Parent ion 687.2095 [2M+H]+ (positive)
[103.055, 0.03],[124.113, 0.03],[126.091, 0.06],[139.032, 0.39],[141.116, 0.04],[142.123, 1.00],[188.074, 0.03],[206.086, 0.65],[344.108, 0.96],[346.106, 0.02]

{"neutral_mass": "343.1009", "formula": "C16H22ClNO3S", "smiles": "CC1CCN(C(=O)CS(=O)(=O)C(C)c2ccc(Cl)cc2)CC1", "instrument": "Bruker timsTOF Pro 2", "collision_energy": "20/40/60 eV combined", "ccs": "254.2"}
